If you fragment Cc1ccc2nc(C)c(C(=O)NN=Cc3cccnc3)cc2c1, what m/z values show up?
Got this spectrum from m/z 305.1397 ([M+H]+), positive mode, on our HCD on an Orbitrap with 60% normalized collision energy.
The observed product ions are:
peak_list = {129.0696: 0.25, 144.0805: (0.45, "C10H10N+"), 156.0805: (1.00, "C11H10N+"), 157.0883: (0.97, "C11H11N+"), 158.0961: (0.30, "C11H12N+"), 171.0915: (0.40, "C11H11N2+"), 183.0916: (0.29, "C12H11N2+"), 199.0864: (0.43, "C12H11N2O+")}
